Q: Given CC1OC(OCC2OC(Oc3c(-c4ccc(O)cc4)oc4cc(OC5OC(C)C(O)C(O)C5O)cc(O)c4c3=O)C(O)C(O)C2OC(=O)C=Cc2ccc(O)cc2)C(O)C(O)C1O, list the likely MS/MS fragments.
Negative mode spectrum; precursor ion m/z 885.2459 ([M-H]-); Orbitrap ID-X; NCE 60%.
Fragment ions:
117.034  0.240 C8H5O-
145.029  0.510 C9H5O2-
227.034  0.371
255.029  1.000
256.036  0.131
283.024  0.221
284.031  0.721
285.040  0.270
